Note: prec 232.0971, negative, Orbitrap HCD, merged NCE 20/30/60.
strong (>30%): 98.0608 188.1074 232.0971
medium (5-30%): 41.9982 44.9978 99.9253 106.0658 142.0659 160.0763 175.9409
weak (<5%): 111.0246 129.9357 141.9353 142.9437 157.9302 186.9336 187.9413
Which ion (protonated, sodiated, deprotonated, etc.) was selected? [M-H]-
What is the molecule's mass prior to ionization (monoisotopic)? 233.1052
Formula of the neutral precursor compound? C13H15NO3
Key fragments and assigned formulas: 188.1074 C12H14NO-, 160.0763 C10H10NO-, 142.0659 C10H8N-, 98.0608 C5H8NO-, 41.9982 CNO-
Substructure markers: 41.9982 = cyanate
Record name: 3-[(cyclobutylcarbonyl)amino]-4-methylbenzoic acid
Which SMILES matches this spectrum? Cc1ccc(C(=O)O)cc1NC(=O)C1CCC1
